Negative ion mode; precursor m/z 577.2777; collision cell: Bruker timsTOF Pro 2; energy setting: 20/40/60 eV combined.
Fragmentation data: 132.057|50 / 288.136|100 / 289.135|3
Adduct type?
[2M-H]-
What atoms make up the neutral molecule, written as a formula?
C15H19N3O3
PRECURSOR_FORMULA:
C30H37N6O6-
Which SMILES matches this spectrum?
Cc1nc(NCC(C(=O)O)C2CCOCC2)ccc1C#N
Give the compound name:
3-[(5-cyano-6-methylpyridin-2-yl)amino]-2-(oxan-4-yl)propanoic acid
